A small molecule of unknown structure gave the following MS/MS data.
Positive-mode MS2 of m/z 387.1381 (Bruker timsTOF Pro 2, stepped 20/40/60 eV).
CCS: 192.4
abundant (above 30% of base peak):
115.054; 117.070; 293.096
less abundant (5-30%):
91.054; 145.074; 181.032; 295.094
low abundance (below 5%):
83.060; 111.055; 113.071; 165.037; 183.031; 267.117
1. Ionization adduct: [M+H]+
2. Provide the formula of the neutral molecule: C20H22N2O4S
3. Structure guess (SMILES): O=C(Oc1ccccc1)N1CCN(S(=O)(=O)c2ccc3c(c2)CCC3)CC1
